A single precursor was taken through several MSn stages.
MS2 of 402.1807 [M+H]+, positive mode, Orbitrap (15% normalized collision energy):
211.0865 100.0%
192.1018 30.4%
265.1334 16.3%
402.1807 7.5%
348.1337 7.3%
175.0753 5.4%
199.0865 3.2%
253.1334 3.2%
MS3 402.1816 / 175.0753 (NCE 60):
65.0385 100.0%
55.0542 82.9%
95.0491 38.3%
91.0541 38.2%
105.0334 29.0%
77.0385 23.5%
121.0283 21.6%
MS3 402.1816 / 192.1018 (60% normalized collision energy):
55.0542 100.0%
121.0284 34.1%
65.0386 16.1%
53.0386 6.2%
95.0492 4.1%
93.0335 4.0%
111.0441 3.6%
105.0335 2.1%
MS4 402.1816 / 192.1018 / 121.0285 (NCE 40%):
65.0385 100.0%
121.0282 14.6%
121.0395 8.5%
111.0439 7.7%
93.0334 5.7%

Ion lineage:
C24H24N3O3+, minus C13H13N3O gives C11H11O2+
C24H24N3O3+, minus C13H10N2O gives C11H14NO2+, minus C4H9N gives C7H5O2+
Assigned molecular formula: C24H23N3O3
SMILES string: O=C(Nc1ccc(CNC(=O)c2ccccc2OCC2CC2)cc1)c1ccncc1
